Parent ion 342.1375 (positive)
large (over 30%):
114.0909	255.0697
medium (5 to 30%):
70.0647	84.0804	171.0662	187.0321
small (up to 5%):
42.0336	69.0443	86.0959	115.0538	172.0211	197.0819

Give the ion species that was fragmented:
[M+H]+
What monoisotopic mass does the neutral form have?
341.1310
Formulas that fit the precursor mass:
C19H20ClN3O (+2.2 ppm), C17H19N5OS (-2.4 ppm), C18H25Cl2NO (-3.2 ppm), C9H17F6N5O2 (+4.6 ppm); 27 CHNOPSFCl formulas within 5 ppm
Formula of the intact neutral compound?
C17H19N5OS
Q: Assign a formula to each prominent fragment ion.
255.0697 C13H11N4S+, 197.0819 C11H9N4+, 114.0909 C6H12NO+, 86.0959 C5H12N+, 84.0804 C5H10N+, 70.0647 C4H8N+, 42.0336 C2H4N+
Give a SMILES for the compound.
c1ccc(-c2cc(SCCN3CCOCC3)n3ncnc3n2)cc1
Instrument:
Orbitrap ID-X
Collision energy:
NCE 60
